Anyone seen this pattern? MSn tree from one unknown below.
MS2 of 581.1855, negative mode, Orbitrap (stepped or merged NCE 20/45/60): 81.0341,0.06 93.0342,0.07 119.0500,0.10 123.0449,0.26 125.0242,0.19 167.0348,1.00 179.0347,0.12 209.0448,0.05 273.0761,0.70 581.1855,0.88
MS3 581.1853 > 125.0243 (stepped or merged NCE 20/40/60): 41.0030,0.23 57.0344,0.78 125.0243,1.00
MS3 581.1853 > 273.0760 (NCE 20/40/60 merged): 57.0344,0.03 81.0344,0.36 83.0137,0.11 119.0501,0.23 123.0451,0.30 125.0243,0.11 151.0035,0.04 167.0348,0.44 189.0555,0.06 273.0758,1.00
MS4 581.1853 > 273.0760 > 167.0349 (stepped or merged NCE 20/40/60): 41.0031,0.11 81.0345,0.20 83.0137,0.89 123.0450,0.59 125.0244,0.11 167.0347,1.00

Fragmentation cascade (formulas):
C27H33O14- -(C21H28O11)-> C6H5O3-
C27H33O14- -(C12H20O9)-> C15H13O5- -(C7H6O)-> C8H7O4-
1. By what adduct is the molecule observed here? [M-H]-
2. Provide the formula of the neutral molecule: C27H34O14
3. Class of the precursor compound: Phenylpropanoids and polyketides > Flavonoids > Flavonoid glycosides
4. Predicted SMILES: CC1OC(OC2C(Oc3cc(O)c(C(=O)CCc4ccc(O)cc4)c(O)c3)OC(CO)C(O)C2O)C(O)C(O)C1O
5. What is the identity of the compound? naringin dihydrochalcone
